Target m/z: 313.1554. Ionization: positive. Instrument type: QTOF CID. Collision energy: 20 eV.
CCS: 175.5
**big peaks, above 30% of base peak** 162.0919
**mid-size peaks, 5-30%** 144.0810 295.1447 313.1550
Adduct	[M+H]+
Candidate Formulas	C11H26ClN4O2P (-0.2 ppm), C18H20N2O3 (+2.3 ppm), C16H25O4P (-3.0 ppm); 36 CHNOPSFCl formulas within 10 ppm
Formula	C18H20N2O3
Fragments	295.1447 C18H19N2O2+; 162.0919 C10H12NO+; 144.0810 C10H10N+
Smiles	COc1cccc(NC(=O)CN2CC(O)Cc3ccccc32)c1
Name	2-(3-hydroxy-1,2,3,4-tetrahydroquinolin-1-yl)-N-(3-methoxyphenyl)acetamide
